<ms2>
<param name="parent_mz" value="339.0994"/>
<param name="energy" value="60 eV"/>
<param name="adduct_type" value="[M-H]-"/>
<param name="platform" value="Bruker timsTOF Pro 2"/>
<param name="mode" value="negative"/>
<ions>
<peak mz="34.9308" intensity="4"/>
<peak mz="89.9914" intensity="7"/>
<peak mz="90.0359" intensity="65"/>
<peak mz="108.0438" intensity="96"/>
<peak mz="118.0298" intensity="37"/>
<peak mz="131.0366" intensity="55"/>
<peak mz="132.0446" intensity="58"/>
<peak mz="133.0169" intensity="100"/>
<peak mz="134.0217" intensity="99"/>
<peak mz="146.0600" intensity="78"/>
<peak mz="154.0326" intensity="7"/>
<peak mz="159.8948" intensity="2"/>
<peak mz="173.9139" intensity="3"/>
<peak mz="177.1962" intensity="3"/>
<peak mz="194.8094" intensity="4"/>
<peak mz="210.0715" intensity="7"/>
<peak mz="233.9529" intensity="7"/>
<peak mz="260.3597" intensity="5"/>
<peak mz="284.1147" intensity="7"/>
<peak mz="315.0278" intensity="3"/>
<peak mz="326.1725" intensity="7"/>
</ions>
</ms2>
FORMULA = C18H16N2O5
SMILES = O=C(O)COc1cccc(NC(=O)CN2Cc3ccccc3C2=O)c1
